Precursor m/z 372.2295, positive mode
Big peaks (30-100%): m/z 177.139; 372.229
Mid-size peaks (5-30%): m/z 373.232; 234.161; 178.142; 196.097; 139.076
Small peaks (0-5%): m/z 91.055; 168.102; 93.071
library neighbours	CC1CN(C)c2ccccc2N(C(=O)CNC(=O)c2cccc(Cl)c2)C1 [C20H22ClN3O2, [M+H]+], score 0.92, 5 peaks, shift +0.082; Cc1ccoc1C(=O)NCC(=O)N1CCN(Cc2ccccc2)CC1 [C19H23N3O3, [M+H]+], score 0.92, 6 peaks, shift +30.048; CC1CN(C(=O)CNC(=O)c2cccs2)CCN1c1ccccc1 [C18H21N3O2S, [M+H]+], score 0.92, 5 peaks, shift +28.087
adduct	[M+H]+
candidate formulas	C14H35ClN5O2P (+1.4 ppm), C21H29N3O3 (+3.6 ppm), C21H29F4N (-3.7 ppm), C16H35F2N3S2 (-4.9 ppm); 41 CHNOPSFCl formulas within 10 ppm
formula	C21H29N3O3
smiles	O=C(NCC(=O)N1CCN(Cc2ccccc2)CC1)C1CC12CCOCC2
instrument	Bruker timsTOF Pro 2
collision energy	20 eV
